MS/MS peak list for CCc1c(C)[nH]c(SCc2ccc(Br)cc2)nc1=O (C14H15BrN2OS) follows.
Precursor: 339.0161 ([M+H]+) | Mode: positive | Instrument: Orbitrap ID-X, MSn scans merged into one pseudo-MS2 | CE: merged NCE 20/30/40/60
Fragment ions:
high, over 30% | 168.9649 [C7H6Br+] 90.0464 [C7H6+] 89.0386 [C7H5+]
mid, 5 to 30% | 63.0229 339.0164 [C14H16BrN2OS+]
low, up to 5% | 64.0307 200.1070 132.0443 51.0229
